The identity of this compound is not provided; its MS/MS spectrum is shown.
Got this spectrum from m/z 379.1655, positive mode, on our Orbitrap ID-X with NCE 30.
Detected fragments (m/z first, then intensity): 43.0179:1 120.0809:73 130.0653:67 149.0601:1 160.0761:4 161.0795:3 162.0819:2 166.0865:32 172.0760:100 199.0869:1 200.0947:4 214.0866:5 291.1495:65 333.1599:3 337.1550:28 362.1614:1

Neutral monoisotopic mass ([M+H]+): 379.1655 - 1.0073 = 378.1582 Da
Note: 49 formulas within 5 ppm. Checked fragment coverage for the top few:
C13H24FN6O4P +0.4 ppm, 99%
C22H22N2O4 +0.7 ppm, 98%
C15H22N8O2S -1.1 ppm, 81%
C17H23ClN6O2 +3.0 ppm, 99%
C16H23N6O3P +3.4 ppm, 100%
Candidate C22H22N2O4 preferred (+0.7 ppm, RDBE 13); candidates such as C16H23N6O3P achieve the same coverage only with more heteroatom kinds.
Here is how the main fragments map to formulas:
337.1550 C20H21N2O3+, loss of C2H2O
291.1495 C19H19N2O+, loss of C3H4O3
214.0866 C13H12NO2+, loss of C9H11NO2
172.0760 C11H10NO+, loss of C11H13NO3
166.0865 C9H12NO2+, loss of C13H11NO2
130.0653 C9H8N+, loss of C13H15NO4; indolylmethyl (quinolinium)
120.0809 C8H10N+, loss of C14H13NO4; phenylalanine immonium
What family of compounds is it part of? Carboxylic acids and derivatives / Amino acids, peptides, and analogues
So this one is EiM08-13451, C22H22N2O4, with SMILES CC(=O)c1cn(CCC(=O)NC(Cc2ccccc2)C(=O)O)c2ccccc12.
Without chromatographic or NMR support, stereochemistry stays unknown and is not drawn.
